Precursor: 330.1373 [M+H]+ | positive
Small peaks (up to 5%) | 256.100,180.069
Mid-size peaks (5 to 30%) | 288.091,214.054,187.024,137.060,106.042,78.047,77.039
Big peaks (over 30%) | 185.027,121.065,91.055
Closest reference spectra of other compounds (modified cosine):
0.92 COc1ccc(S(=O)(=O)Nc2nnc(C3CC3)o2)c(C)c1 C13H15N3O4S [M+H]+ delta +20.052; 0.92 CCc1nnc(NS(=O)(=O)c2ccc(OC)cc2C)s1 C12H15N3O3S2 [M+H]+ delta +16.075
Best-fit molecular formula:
C15H23NO5S
Fragment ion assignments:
185.027 C8H9O3S+; 121.065 C8H9O+; 91.055 C7H7+
Any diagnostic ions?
77.039 = phenyl
Structure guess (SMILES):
CCOC(=O)CN(C(C)C)S(=O)(=O)c1ccc(OC)cc1C
Instrument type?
Bruker timsTOF Pro 2
Collision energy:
stepped 20/40/60 eV
CCS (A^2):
168.4
